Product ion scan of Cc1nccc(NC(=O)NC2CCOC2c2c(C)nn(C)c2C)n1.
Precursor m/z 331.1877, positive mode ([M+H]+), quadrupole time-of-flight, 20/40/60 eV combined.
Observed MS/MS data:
- S > 30 %: 93.045 [C5H5N2+]	111.092 [C6H11N2+]	136.051 [C6H6N3O+]	221.104 [C10H13N4O2+]	222.124 [C11H16N3O2+]
- M 5–30 %: 110.071 [C5H8N3+]	110.097	191.093 [C9H11N4O+]	196.145 [C10H18N3O+]	207.161	236.139	331.187 [C16H23N6O2+]
Ion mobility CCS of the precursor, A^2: 177.6
